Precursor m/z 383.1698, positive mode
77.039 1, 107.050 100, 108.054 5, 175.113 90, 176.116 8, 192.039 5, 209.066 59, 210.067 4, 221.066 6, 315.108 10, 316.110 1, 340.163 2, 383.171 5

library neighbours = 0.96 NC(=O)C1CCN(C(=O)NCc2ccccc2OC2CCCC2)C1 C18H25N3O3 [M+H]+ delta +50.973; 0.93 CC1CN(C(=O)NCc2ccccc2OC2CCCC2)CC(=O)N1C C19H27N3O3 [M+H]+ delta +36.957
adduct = [M+H]+
candidate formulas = C18H21F3N4O2 (+2.3 ppm), C23H24ClFN2 (+3.5 ppm), C16H27FO9 (-3.6 ppm), C11H26F3N4O5P (+8.5 ppm), C16H20F6N4 (+8.7 ppm); 96 CHNOPSFCl formulas within 10 ppm
formula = C18H21F3N4O2
groups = urea; benzene ring; pyrazole; trifluoromethyl
smiles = c1(NC(=O)NCc2ccccc2OC2CCCC2)ccn(CC(F)(F)F)n1
name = 1-{[2-(cyclopentyloxy)phenyl]methyl}-3-[1-(2,2,2-trifluoroethyl)-1H-pyrazol-3-yl]urea
instrument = Bruker timsTOF Pro 2
collision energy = 20 eV
ccs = 187.7
